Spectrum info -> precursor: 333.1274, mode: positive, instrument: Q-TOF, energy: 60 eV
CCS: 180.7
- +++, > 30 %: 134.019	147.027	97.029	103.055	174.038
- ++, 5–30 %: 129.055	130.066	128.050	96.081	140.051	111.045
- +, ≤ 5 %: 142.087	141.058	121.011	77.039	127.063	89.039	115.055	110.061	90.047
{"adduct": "[M+H]+", "formula": "C17H20N2O3S", "smiles": "N1(Cc2ncc(-c3ccccc3)s2)CCC(COC)(C(=O)O)C1"}
